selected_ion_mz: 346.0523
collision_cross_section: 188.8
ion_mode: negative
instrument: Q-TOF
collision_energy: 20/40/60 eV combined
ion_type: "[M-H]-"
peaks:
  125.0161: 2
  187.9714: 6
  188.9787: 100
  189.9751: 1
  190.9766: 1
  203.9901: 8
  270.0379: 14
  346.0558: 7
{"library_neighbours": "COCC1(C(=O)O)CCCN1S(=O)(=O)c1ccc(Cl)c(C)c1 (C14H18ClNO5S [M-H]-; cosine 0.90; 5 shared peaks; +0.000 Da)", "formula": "C14H18ClNO5S", "precursor_ion": "C14H17ClNO5S-", "fragments": "270.0379 C12H13ClNO2S-; 203.9901 C7H7ClNO2S-; 188.9787 C7H6ClO2S-", "groups": "carboxylic acid; methoxy; sulfonamide; benzene ring; pyrrolidine; aryl chloride", "smiles": "O=S(=O)(c1ccc(C)cc1Cl)N1CCCC1(COC)C(=O)O", "name": "1-(2-chloro-4-methylbenzenesulfonyl)-2-(methoxymethyl)pyrrolidine-2-carboxylic acid"}
